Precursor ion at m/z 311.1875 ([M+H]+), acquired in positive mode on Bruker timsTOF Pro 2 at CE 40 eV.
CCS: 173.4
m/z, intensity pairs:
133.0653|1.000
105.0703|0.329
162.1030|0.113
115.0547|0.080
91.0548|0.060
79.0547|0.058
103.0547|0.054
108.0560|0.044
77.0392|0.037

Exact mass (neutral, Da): 310.1794
Molecular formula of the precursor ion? C18H23N4O+
Main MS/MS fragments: 162.1030 C9H12N3+; 133.0653 C9H9O+; 115.0547 C9H7+; 108.0560 C5H6N3+; 105.0703 C8H9+; 103.0547 C8H7+; 91.0548 C7H7+; 79.0547 C6H7+
Which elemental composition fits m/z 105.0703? C8H9+
If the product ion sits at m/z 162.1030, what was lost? C9H11NO
Hallmark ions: 91.0548 = benzyl/tropylium, 77.0392 = phenyl
Anyone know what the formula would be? C18H22N4O
Calculate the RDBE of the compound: 10
Key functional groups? amide, aniline nitrogen, benzene ring, piperidine, pyrimidine
Structure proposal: CCc1ccccc1C(=O)NC1CCCN(c2ncccn2)C1
